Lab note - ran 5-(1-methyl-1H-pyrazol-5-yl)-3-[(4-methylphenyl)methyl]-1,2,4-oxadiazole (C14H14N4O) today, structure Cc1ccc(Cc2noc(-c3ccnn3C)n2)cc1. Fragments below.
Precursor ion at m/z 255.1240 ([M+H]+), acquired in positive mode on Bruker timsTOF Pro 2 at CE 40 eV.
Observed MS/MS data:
69.008 27
77.039 13
79.054 15
83.061 27
103.054 11
105.070 100
108.056 3
109.040 23
131.073 2
151.062 24
158.047 3
CCS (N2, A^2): 166.9
